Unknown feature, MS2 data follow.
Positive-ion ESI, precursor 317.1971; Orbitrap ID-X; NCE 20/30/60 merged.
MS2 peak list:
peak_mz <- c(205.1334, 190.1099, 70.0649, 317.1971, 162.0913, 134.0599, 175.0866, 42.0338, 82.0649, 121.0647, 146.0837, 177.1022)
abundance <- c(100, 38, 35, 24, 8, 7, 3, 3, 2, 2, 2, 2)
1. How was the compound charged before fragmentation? [M+H]+
2. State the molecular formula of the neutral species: C17H24N4O2
3. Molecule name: 1-(2-methoxyphenyl)-4-{[3-(propan-2-yl)-1,2,4-oxadiazol-5-yl]methyl}piperazine
4. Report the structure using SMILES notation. COc1ccccc1N1CCN(Cc2nc(C(C)C)no2)CC1
